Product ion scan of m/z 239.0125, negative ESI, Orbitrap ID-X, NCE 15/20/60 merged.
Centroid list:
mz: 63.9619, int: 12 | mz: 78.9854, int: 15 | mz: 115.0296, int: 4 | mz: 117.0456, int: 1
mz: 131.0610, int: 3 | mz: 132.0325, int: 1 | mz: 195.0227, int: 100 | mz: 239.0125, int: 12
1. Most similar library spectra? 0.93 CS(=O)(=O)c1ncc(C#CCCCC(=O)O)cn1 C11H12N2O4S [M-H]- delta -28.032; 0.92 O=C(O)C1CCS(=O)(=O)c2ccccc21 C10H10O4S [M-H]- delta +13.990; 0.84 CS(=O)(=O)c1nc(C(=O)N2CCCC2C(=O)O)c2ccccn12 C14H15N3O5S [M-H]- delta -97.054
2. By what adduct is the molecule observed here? [M-H]-
3. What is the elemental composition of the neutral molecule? C9H8N2O4S
4. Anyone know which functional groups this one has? carboxylic acid; sulfone; pyridine; imidazole
5. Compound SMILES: CS(=O)(=O)c1nc(C(=O)O)c2ccccn12
